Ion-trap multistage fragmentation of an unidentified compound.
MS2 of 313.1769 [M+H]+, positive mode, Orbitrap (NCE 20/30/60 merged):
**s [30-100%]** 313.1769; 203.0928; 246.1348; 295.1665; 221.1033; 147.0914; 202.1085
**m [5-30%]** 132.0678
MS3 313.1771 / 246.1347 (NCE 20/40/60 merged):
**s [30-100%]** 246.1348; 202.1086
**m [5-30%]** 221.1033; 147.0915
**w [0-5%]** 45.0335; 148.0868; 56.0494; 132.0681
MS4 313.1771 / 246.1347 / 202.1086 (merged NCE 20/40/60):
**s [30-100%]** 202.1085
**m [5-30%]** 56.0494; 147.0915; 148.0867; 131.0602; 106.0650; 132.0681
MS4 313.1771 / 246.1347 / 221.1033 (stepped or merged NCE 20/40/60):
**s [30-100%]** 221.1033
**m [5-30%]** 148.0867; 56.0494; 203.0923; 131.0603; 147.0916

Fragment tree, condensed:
C16H21N6O+, minus C4H5N gives C12H16N5O+, minus C2H4O gives C10H12N5+
Formula: C16H20N6O
Smiles: Cc1nn(C)c(C)c1-c1cc(C(=O)NCCn2cccc2)[nH]n1
